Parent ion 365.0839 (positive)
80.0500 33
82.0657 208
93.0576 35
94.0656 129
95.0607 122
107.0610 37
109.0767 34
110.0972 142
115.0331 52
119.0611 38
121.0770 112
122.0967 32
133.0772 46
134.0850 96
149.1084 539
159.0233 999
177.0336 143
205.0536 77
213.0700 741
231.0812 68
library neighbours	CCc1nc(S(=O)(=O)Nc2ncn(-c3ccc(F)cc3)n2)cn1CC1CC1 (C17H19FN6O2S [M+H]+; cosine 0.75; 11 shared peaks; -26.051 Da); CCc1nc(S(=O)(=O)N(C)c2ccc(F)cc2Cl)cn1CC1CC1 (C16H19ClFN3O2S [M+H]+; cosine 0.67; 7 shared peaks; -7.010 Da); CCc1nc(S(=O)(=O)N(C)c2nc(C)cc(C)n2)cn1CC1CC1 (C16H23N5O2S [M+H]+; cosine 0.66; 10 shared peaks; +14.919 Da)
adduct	[M+H]+
formula	C16H17ClN4O2S
precursor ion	C16H18ClN4O2S+
fragments	213.0700 C9H13N2O2S+; 119.0611 C7H7N2+; 115.0331 C4H7N2S+; 109.0767 C6H9N2+; 107.0610 C6H7N2+; 95.0607 C5H7N2+; 94.0656 C6H8N+; 93.0576 C6H7N+
name	N-(4-chloro-2-cyanophenyl)-1-(cyclopropylmethyl)-2-ethyl-1H-imidazole-4-sulfonamide
smiles	CCc1nc(S(=O)(=O)Nc2ccc(Cl)cc2C#N)cn1CC1CC1
instrument	Bruker timsTOF Pro 2
collision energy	40 eV
ccs	182.8
